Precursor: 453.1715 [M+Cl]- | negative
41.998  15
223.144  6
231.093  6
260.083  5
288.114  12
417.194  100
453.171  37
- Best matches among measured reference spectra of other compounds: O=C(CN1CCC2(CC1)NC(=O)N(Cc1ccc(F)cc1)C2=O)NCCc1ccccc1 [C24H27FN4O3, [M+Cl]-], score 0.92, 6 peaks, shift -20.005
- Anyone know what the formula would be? C21H27FN4O4
- What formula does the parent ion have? C21H27ClFN4O4-
- Which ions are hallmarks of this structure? 41.998 = cyanate
- Enter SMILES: c1(CN2C(=O)NC3(CCN(CC(=O)NCC4CCCO4)CC3)C2=O)ccc(F)cc1
- MS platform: Orbitrap ID-X
- Which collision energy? stepped or merged NCE 15/20/60
